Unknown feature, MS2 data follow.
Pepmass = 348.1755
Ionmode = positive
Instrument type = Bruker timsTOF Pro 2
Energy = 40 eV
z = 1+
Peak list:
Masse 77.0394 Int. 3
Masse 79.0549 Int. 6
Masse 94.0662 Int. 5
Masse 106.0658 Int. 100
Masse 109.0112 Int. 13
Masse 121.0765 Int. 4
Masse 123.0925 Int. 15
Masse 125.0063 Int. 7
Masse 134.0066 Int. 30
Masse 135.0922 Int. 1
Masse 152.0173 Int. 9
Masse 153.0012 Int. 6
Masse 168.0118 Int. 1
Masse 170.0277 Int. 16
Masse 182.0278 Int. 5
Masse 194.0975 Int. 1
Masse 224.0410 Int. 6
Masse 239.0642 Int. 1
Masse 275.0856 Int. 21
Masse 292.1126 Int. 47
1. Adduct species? [M+H]+
2. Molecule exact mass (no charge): 347.1667
3. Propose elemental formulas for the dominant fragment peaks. 292.1126 C14H18N3O2S+, 275.0856 C14H15N2O2S+, 170.0277 C7H8NO2S+, 152.0173 C7H6NOS+, 134.0066 C7H4NS+, 123.0925 C7H11N2+, 109.0112 C6H5S+, 106.0658 C7H8N+
4. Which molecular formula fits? C18H25N3O2S
5. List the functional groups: secondary amine; sulfonamide; benzene ring; pyridine
6. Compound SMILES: Cc1cccnc1CNCc1ccccc1S(=O)(=O)NC(C)(C)C
